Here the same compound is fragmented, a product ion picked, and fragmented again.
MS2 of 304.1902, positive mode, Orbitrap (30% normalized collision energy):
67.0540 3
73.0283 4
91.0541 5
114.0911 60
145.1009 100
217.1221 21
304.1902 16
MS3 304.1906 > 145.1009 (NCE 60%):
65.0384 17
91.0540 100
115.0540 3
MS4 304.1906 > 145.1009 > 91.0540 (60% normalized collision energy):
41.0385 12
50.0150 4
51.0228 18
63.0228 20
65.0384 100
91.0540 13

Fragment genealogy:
C18H26NO3+ -(C7H13NO3)-> C11H13+ -(C4H6)-> C7H7+
1. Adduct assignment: [M+H]+
2. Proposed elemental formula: C18H25NO3
3. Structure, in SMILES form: C1CCCC1(C(=O)OCCN1CCOCC1)c1ccccc1
4. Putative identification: 2-(4-morpholinyl)ethyl 1-phenylcyclopentanecarboxylate
